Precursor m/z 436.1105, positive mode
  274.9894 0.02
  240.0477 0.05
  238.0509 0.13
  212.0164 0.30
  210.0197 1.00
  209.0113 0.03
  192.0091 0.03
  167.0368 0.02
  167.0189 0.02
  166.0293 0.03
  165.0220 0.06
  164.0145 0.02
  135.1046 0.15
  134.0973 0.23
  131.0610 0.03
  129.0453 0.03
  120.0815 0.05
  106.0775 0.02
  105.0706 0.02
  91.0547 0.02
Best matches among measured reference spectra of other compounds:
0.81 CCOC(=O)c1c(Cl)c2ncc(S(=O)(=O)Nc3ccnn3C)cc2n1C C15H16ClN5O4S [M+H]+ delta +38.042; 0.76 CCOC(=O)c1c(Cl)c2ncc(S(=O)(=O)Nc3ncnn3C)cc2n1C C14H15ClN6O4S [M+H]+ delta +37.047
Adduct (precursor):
[M+H]+
Write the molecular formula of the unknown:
C20H22ClN3O4S
What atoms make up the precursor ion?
C20H23ClN3O4S+
Annotated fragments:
209.0113 C9H6ClN2O2+; 135.1046 C9H13N+; 134.0973 C9H12N+; 129.0453 C8H5N2+; 120.0815 C8H10N+
Number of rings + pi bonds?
11
Output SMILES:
CCOC(=O)c1c(Cl)c2ncc(S(=O)(=O)N(C)c3cc(C)cc(C)c3)cc2n1C
MS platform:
Bruker timsTOF Pro 2
Which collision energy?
60 eV
Collision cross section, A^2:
202.2
